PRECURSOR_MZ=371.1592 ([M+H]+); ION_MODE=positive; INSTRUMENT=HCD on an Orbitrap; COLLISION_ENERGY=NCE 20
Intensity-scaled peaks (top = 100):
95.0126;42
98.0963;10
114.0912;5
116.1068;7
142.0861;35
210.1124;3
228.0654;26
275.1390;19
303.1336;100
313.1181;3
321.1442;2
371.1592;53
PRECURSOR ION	C20H23N2O5+
FORMULA	C20H22N2O5
GROUPS	amide; benzene ring; morpholine; furan
SMILES	CC1CN(C(=O)C2CN(C(=O)c3ccco3)c3ccccc3O2)CC(C)O1
